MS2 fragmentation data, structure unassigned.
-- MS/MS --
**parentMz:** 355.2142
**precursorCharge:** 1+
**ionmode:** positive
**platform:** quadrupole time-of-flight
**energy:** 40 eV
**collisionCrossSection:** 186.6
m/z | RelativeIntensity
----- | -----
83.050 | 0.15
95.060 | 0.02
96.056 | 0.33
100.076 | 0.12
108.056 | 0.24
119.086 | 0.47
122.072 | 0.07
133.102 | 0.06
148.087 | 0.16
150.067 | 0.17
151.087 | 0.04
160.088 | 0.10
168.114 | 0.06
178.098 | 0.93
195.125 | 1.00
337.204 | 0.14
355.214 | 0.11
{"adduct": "[M+H]+", "formula": "C20H26N4O2", "smiles": "Cc1ccc(CCC(=O)NC2CCOCC2Nc2ccncn2)c(C)c1", "name": "3-(2,4-dimethylphenyl)-N-[(3S,4S)-3-[(pyrimidin-4-yl)amino]oxan-4-yl]propanamide"}
